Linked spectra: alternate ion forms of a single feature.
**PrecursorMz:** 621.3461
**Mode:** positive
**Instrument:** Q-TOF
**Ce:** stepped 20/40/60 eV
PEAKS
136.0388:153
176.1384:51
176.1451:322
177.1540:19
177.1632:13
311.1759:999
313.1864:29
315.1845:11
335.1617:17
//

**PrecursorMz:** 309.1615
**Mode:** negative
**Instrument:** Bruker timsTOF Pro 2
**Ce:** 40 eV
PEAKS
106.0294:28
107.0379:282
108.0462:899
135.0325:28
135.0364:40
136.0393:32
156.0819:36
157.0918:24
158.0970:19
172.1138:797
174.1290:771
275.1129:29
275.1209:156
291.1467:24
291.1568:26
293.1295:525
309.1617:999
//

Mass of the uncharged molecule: 310.1694 from 621.3461 as [2M+H]+, 310.1688 from 309.1615 as [M-H]-.
MolecularFormula: C19H22N2O2. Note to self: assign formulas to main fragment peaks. from the [M-H]- precursor, 293.1295 C18H17N2O2-; 174.1290 C12H16N-; 172.1138 C12H14N-; 108.0462 C6H6NO-; 107.0379 C6H5NO-. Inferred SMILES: Cc1cc(=O)c(C(=O)N2CCc3cc(C(C)(C)C)ccc32)c[nH]1.
